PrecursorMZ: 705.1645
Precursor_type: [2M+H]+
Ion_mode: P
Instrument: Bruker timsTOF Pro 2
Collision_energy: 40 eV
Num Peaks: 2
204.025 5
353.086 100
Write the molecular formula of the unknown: C15H11F3N4O3. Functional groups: amide, benzene ring, pyridine, imidazole, trifluoromethyl. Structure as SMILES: O=C(Nc1ccc2[nH]c(=O)[nH]c2c1)c1cccnc1OCC(F)(F)F.
